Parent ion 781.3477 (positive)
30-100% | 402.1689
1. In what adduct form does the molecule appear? [2M+Na]+
2. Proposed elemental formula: C23H25NO4
3. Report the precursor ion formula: C46H50N2NaO8+
4. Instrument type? Bruker timsTOF Pro 2
5. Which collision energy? 60 eV
6. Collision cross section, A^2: 273.2
